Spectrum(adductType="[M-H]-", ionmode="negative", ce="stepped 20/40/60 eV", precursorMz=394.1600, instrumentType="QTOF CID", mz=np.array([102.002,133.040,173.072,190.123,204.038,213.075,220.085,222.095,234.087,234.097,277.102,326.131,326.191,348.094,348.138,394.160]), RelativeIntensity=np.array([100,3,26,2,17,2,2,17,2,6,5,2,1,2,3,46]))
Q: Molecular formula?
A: C22H25N3O2S
Q: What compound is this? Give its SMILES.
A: CCc1ccc(C(C)NC(=O)CSCc2nc(-c3ccccc3C)no2)cc1
Q: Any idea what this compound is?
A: N-[1-(4-ethylphenyl)ethyl]-2-({[3-(2-methylphenyl)-1,2,4-oxadiazol-5-yl]methyl}sulfanyl)acetamide
